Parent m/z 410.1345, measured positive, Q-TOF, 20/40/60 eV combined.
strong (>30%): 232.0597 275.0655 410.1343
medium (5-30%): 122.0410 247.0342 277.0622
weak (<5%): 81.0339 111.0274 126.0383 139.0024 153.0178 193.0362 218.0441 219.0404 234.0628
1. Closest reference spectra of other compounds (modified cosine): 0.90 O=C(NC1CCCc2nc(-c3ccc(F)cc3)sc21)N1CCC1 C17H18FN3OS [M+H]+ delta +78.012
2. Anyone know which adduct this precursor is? [M+H]+
3. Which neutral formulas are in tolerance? C22H20FN3O2S (+2.9 ppm), C12H27NO12S (+4.5 ppm), C10H25Cl2N7O6 (+7.1 ppm); 175 CHNOPSFCl formulas within 10 ppm
4. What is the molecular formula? C22H20FN3O2S
5. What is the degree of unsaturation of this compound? 14
6. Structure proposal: C#CCN(Cc1ccco1)C(=O)NC1CCCc2nc(-c3ccc(F)cc3)sc21
